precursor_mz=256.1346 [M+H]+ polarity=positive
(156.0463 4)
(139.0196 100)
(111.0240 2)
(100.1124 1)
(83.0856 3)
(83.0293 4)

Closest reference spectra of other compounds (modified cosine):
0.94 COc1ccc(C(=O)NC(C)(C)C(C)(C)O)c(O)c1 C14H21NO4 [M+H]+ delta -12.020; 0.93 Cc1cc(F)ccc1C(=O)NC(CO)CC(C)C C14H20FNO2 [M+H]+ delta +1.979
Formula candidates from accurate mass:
C13H18FNO3 (+1.0 ppm), C10H23Cl2N3 (+1.6 ppm), C8H22ClN5S (-4.4 ppm), C8H21N3O4S (+8.0 ppm); 15 CHNOPSFCl formulas within 10 ppm
Based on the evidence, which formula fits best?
C13H18FNO3
Structure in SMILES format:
c1ccc(O)c(C(=O)NCCC(O)C(C)C)c1F
MS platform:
Bruker timsTOF Pro 2
CE:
40 eV
Collision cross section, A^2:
155.9
